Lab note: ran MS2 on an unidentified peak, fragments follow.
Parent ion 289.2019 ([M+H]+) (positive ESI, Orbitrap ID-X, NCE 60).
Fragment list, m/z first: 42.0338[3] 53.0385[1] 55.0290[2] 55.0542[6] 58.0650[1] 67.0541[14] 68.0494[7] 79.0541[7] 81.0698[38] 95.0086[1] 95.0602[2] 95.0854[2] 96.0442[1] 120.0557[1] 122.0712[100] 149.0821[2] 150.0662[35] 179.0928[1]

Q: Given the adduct [M+H]+, what is the neutral mass? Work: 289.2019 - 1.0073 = 288.1946 Da.
Only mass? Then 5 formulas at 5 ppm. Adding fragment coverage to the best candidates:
C16H32S2 +0.3 ppm, 28%
C16H24N4O -1.3 ppm, 99%
C11H24F4N4 +3.2 ppm, 1%
C15H28O5 +3.3 ppm, 27%
C9H21FN10 +4.0 ppm, 81%
The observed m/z 150.0662 matches C7H8N3O+, which is contained in C16H24N4O and absent from C9H21FN10.
Formula C16H24N4O matches the most product ion signal (-1.3 ppm, 7 rings plus double bonds).
Key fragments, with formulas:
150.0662 C7H8N3O+, loss of C9H17N
122.0712 C6H8N3+, loss of C10H17NO
81.0698 C6H9+, loss of C10H16N4O
68.0494 C4H6N+, loss of C12H19N3O
67.0541 C5H7+, loss of C11H18N4O
Substructure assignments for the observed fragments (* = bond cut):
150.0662 *C(=O)C1CCCn2ncnc21
122.0712 *C1CCCn2ncnc21
81.0698 *C1CCCCC1
The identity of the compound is O=C(NC1CC1C1CCCCC1)C1CCCn2ncnc21, formula C16H24N4O.
